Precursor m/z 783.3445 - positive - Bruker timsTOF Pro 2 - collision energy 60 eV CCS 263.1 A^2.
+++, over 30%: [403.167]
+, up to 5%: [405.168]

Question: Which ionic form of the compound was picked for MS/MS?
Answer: [2M+Na]+
Question: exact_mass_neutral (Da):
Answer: 380.1770
Question: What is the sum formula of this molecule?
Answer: C19H28N2O4S
Question: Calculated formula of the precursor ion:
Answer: C38H56N4NaO8S2+
